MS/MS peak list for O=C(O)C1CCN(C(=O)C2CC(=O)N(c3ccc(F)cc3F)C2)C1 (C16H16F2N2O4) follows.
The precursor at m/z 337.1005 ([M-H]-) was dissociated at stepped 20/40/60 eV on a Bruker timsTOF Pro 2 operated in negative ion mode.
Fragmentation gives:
* (70.0293,29) C3H4NO-
* (98.0237,451) C4H4NO2-
* (114.0551,155) C5H8NO2-
* (152.0714,823) C8H10NO2-
* (166.0519,21)
* (337.0992,999) C16H15F2N2O4-
Ion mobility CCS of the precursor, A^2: 186.2
